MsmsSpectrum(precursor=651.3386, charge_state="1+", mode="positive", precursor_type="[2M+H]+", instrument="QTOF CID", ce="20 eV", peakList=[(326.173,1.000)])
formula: C16H19N7O
precursor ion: C32H39N14O2+
fragments: 326.173 C16H20N7O+
